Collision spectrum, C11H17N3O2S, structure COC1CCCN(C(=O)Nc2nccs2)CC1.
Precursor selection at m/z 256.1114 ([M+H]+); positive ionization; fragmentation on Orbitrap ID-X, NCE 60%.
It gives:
m/z = 41.0384 42.0337 44.0493 55.0540 56.0492 58.0649 58.9947 69.0695 70.0648 71.0488 79.0539 81.0695 82.0648 84.0804 96.0804 98.0960 99.9847 102.0546 126.9956 130.1224
Abundance = 3 6 63 7 6 48 12 9 7 3 6 10 3 3 5 53 5 37 100 3
